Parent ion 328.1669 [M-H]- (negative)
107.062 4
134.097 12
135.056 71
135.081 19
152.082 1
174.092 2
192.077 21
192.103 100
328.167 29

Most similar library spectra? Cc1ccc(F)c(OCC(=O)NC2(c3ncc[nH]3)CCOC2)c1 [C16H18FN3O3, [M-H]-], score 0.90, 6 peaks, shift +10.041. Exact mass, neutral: 329.1739. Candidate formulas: C18H23N3O3 (+0.7 ppm), C18H26ClF2N (+6.1 ppm), C11H28FN5OS2 (+6.8 ppm), C12H28ClN3O5 (+7.4 ppm); 35 CHNOPSFCl formulas within 10 ppm. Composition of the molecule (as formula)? C18H23N3O3. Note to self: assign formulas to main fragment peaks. 192.103 C11H14NO2-, 192.077 C9H10N3O2-, 135.081 C9H11O-, 135.056 C7H7N2O-, 134.097 C9H12N-, 107.062 C6H7N2-. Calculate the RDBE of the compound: 9. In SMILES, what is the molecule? Cc1cc(C)c(OCC(=O)NC2(c3ncc[nH]3)CCOC2)c(C)c1. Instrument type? Bruker timsTOF Pro 2. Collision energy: 20 eV. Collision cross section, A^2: 181.6.
